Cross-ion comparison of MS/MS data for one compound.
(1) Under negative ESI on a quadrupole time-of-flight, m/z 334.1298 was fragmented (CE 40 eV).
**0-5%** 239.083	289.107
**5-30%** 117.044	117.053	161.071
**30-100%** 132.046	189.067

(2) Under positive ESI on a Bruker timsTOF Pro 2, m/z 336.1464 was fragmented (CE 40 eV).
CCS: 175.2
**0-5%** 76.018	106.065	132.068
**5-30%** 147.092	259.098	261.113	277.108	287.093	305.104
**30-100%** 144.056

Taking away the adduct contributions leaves 335.1371 from 334.1298 as [M-H]-; 335.1391 from 336.1464 as [M+H]+.
Formula: C18H17N5O2
Fragments: from the [M-H]- precursor, 289.107 C17H13N4O-; 239.083 C14H11N2O2-; 189.067 C10H9N2O2-; 161.071 C9H9N2O-; 132.046 C8H6NO-
Smiles: CNC(=O)c1cccc(NC(=O)c2cc(-n3cccn3)ccn2)c1C
